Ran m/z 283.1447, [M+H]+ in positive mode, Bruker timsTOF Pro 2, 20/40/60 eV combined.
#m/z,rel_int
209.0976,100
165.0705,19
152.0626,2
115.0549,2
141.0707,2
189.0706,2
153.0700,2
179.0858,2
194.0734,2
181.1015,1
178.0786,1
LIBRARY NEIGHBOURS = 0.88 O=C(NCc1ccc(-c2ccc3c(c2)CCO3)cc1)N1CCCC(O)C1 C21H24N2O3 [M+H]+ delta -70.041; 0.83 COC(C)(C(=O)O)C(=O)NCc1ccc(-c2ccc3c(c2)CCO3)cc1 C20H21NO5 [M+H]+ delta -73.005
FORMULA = C17H18N2O2
SMILES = CNC(=O)NCc1ccc(-c2ccc3c(c2)CCO3)cc1
